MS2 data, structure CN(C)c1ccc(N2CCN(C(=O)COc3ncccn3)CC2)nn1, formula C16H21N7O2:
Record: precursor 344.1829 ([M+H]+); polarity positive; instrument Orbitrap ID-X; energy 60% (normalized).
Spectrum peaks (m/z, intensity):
109.0393 (100, C5H5N2O+), 120.0553 (28, C6H6N3+), 139.0975 (26, C6H11N4+), 151.0975 (32, C7H11N4+), 163.0975 (74, C8H11N4+), 165.1132 (47, C8H13N4+), 206.1399 (31, C10H16N5+), 208.1557 (36, C10H18N5+)
